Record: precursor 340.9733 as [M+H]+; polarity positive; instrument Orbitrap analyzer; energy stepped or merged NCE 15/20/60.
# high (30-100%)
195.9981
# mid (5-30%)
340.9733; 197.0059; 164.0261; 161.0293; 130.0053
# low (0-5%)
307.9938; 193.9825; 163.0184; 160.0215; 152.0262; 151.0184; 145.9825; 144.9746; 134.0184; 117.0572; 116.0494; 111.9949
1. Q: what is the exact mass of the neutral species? 339.9662
2. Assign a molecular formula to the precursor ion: C14H11Cl2N2S2+
3. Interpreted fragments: 197.0059 C9H8ClNS+, 195.9981 C9H7ClNS+, 161.0293 C9H7NS+, 160.0215 C9H6NS+
4. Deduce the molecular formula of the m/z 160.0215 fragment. C9H6NS+
5. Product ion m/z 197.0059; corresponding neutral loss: C5H3ClNS
6. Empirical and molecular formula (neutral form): C14H10Cl2N2S2
7. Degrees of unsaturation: 10
8. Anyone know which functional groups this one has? thioether, pyridine, aryl chloride, alkyne
9. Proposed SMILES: Clc1ccc(SCC#CCSc2ccc(Cl)cn2)nc1
